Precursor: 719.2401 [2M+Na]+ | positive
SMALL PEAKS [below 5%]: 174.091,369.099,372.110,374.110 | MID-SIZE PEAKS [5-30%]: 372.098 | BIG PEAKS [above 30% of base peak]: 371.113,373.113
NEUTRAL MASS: 348.1241
FORMULA: C18H21ClN2O3
FRAGMENTS: 371.113 C18H21ClN2NaO3+; 174.091 C11H12NO+
SMILES: Cc1nc(CNC(=O)C2CCCOC2C)oc1-c1ccc(Cl)cc1
INSTRUMENT: Bruker timsTOF Pro 2
COLLISION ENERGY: 60 eV
CCS: 277.4
